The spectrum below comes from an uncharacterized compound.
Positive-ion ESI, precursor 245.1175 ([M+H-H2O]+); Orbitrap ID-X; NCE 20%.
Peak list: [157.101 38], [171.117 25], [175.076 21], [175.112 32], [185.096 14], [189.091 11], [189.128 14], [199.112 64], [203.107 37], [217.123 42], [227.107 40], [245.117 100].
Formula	C15H18O4
Smiles	C=C1C(=O)OC2C1CCC(C)=C1CCC(=O)OC12C
Name	Psilostachyin B
Reported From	Ambrosia tenuifolia, Ambrosia psilostachya, Ambrosia confertiflora, among others
